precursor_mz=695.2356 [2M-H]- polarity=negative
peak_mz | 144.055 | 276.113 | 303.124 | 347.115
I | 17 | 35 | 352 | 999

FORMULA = C19H16N4O3
SMILES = O=C(O)C1Cc2ccccc2CN1C(=O)c1cccc(-n2cncn2)c1
INSTRUMENT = Bruker timsTOF Pro 2
COLLISION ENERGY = 20/40/60 eV combined
CCS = 252.9
